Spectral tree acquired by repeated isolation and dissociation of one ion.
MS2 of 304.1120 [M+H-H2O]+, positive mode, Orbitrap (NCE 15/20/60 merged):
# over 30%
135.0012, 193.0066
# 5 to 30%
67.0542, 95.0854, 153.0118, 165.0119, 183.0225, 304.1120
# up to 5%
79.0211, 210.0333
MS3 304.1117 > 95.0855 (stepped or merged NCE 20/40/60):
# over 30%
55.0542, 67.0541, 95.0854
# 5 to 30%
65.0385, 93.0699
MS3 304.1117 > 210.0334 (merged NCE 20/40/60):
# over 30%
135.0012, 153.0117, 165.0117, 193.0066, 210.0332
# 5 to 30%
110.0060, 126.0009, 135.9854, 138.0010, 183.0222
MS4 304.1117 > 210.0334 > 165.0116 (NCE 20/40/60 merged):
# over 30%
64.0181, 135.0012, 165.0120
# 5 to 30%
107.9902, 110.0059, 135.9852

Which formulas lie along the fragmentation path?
C15H18N3O2S+ -(C8H7N3O2S)-> C7H11+
C15H18N3O2S+ -(C7H10)-> C8H8N3O2S+ -(CH3NO)-> C7H5N2OS+
FORMULA	C15H19N3O3S
SMILES	C1CCC(O)(CNC(=O)Cn2cnc3sccc3c2=O)CC1
